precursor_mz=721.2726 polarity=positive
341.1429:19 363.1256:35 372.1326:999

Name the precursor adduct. [2M+Na]+. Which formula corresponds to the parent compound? C20H19N3O3. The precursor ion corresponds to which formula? C40H38N6NaO6+. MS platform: Bruker timsTOF Pro 2. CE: 20 eV. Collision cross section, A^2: 257.4.
